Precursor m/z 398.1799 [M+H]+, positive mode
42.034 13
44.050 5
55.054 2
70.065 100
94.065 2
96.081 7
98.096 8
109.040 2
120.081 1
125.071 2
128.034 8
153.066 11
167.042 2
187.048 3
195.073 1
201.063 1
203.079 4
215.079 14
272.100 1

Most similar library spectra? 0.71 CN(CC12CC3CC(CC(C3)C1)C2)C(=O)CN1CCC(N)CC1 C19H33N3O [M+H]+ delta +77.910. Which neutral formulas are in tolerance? C18H22F3N5O2 (+0.2 ppm), C16H27N7OS2 (+1.9 ppm), C19H27NO8 (-2.6 ppm), C15H24ClN9O2 (-3.8 ppm), C15H28F5NO3S (+4.1 ppm); 43 CHNOPSFCl formulas within 5 ppm. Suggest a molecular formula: C18H22F3N5O2. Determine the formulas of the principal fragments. 215.079 C10H10F3N2+; 70.065 C4H8N+; 42.034 C2H4N+. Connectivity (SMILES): Cc1cnc(C(=O)N2CCn3c(C(F)(F)F)nc(C4CCN(C)CC4)c3C2)o1. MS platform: Orbitrap ID-X. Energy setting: 60% (normalized).
